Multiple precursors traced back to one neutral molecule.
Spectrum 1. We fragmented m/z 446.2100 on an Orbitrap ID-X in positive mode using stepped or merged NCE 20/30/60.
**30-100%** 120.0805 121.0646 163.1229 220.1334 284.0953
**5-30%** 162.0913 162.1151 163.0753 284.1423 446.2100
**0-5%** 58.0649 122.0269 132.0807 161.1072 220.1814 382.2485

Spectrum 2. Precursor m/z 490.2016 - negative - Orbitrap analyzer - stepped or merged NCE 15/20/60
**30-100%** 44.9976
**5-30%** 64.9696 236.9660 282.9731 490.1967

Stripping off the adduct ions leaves 445.2027 from 446.2100 as [M+H]+; 445.2034 from 490.2016 as [M+HCOO]-.
{"formula": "C23H31N3O4S", "fragments": "from the [M+H]+ precursor, 284.0953 C13H18NO4S+; 220.1334 C13H18NO2+; 163.1229 C10H15N2+; 121.0646 C8H9O+; 120.0805 C8H10N+", "smiles": "COc1ccc(CCC(=O)NCCCS(=O)(=O)N2CCN(c3ccccc3)CC2)cc1"}
